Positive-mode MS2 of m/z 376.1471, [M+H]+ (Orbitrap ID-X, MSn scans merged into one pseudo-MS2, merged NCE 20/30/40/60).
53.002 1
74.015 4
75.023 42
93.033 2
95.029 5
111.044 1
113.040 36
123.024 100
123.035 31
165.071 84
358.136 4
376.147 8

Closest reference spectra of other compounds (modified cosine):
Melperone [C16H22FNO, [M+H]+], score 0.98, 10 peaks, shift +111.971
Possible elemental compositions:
C21H23ClFNO2 (-0.8 ppm), C14H17N9O4 (-1.4 ppm), C11H23F2N5O5S (+2.7 ppm), C13H20F2N7O2P (+3.8 ppm), C14H28ClF2N3S2 (+4.5 ppm); 48 CHNOPSFCl formulas within 5 ppm
Best-fit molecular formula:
C21H23ClFNO2
Calculated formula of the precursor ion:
C21H24ClFNO2+
Exercise: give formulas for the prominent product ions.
358.136 C21H22ClFNO+, 165.071 C10H10FO+, 123.024 C7H4FO+, 95.029 C6H4F+, 75.023 C6H3+, 74.015 C6H2+
Likely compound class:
Organic oxygen compounds > Organooxygen compounds > Carbonyl compounds
Structure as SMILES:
O=C(CCCN1CCC(O)(c2ccc(Cl)cc2)CC1)c1ccc(F)cc1
Compound:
haloperidol
